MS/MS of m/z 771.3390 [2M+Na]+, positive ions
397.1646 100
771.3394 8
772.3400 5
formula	C22H22N4O2
fragments	397.1646 C22H22N4NaO2+
instrument	Bruker timsTOF Pro 2
collision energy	20 eV
ccs	260.3
